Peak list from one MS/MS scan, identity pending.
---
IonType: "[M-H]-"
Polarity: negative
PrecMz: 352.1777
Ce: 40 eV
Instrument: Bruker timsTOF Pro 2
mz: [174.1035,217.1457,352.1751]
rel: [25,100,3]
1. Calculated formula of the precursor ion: C19H22N5O2-
2. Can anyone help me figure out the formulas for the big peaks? 217.1457 C12H17N4-, 174.1035 C10H12N3-
3. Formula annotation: C19H23N5O2
4. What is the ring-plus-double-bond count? 11
5. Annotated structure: O=C(c1ncoc1C1CC1)N1CC(c2nc(C3CC3)n[nH]2)C(C2CC2)C1
